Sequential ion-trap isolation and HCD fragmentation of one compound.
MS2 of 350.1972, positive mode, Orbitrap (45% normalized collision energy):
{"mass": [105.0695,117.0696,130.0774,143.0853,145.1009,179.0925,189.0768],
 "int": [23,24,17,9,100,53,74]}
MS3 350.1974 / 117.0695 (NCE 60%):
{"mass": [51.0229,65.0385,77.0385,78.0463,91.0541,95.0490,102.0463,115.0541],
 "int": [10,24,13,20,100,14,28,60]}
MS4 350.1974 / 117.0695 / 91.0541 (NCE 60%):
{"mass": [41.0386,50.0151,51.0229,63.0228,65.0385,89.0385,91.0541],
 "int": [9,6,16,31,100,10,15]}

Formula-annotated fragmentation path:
C20H24N5O+, minus C11H15N5O gives C9H9+, minus C2H2 gives C7H7+
- Precursor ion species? [M+H]+
- Formula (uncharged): C20H23N5O
- In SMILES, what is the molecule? Cc1cc(C)n2nc(CC(=O)N3CCCC3c3ccccc3C)nc2n1
